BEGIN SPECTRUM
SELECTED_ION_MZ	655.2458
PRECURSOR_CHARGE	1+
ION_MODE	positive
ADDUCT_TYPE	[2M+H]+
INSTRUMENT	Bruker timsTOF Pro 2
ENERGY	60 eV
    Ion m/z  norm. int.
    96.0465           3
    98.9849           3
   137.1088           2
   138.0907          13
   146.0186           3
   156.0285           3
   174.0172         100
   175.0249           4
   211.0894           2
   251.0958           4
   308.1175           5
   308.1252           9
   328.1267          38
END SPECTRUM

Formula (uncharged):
C15H16F3N3O2
Main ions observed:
328.1267 C15H17F3N3O2+; 138.0907 C8H12NO+
Identify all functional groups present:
amide; lactam; pyridine; piperidine; trifluoromethyl
Q: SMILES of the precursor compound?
CN1CC2C(CCCN2C(=O)c2cccnc2C(F)(F)F)C1=O
